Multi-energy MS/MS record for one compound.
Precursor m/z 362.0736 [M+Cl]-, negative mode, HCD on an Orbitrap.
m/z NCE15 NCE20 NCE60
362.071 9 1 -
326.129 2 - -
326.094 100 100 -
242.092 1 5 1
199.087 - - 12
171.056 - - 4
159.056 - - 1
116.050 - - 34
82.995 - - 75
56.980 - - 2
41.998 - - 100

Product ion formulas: 199.087 C12H11N2O-; 116.050 C8H6N-; 82.995 C4H3S-; 41.998 CNO-. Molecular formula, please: C17H17N3O2S. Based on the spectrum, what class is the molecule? Indolecarboxylic acids and derivatives. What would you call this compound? N-{3-[(thiophen-2-ylcarbonyl)amino]propyl}-1H-indole-2-carboxamide. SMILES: O=C(NCCCNC(=O)c1cccs1)c1cc2ccccc2[nH]1.
